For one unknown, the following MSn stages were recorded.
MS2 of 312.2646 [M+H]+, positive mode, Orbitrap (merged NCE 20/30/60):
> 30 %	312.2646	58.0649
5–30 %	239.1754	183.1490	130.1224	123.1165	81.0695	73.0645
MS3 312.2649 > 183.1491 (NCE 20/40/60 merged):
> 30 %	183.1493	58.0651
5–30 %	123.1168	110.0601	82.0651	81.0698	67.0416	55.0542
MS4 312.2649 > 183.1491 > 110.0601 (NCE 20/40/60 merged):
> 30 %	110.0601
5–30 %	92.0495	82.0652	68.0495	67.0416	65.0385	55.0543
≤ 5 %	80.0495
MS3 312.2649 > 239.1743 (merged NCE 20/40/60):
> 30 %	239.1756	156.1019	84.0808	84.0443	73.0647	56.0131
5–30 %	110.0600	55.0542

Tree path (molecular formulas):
C17H34N3O2+ -(C7H15NO)-> C10H19N2O+ -(C4H11N)-> C6H8NO+
C17H34N3O2+ -(C4H11N)-> C13H23N2O2+
FORMULA: C17H33N3O2
SMILES: CC1CN(C(=O)NC2CC(C)(C)NC(C)(C)C2)CC(C)(C)O1
